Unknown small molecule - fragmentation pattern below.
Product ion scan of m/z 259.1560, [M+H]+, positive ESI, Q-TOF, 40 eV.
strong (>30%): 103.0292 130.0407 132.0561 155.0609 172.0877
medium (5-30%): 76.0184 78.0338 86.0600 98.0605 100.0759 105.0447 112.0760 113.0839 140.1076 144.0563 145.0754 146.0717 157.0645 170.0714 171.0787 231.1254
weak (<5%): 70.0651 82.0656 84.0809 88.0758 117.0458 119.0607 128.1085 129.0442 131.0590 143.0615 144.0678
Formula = C14H18N4O
Smiles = N#Cc1ccncc1N1CCC(N2CCOCC2)C1
